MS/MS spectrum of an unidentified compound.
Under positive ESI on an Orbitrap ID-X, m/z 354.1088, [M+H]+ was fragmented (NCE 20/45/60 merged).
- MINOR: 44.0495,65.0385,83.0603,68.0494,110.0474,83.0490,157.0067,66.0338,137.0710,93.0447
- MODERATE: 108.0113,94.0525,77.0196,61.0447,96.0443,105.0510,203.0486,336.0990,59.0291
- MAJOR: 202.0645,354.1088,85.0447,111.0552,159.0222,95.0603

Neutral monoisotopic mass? 353.1021
Which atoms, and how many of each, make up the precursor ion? C13H19F3N3O3S+
Major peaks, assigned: 202.0645 C7H12N3O2S+, 159.0222 C5H7N2O2S+, 108.0113 C2H6NO2S+, 95.0603 C5H7N2+, 85.0447 C5H6F+
Suggest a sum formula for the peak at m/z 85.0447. C5H6F+
Assign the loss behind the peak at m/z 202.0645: C6H7F3O
Neutral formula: C13H18F3N3O3S
Anyone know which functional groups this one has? amide, sulfonamide, pyridine, trifluoromethyl
In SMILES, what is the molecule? CN(C)S(=O)(=O)c1ccc(NC(=O)C(CC)CC(F)(F)F)nc1
